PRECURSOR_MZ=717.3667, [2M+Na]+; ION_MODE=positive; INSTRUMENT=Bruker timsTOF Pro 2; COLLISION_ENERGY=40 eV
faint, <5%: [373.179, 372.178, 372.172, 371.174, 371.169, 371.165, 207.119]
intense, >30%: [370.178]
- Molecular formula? C15H29N3O4S
